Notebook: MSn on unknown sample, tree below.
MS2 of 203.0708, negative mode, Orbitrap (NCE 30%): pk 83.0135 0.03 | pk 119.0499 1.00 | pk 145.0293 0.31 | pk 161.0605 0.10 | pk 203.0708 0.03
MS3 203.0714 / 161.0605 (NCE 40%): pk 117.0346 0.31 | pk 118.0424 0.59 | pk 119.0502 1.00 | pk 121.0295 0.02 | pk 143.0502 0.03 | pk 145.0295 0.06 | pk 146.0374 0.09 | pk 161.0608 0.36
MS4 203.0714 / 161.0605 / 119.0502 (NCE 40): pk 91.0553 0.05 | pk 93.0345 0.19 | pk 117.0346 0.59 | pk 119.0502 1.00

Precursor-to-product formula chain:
C12H11O3-, minus C2H2O gives C10H9O2-, minus C2H2O gives C8H7O-
Which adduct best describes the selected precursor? [M-H]-. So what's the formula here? C12H12O3. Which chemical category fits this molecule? Styrenes. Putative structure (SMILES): CC(=O)C=C(O)C=Cc1ccc(O)cc1.
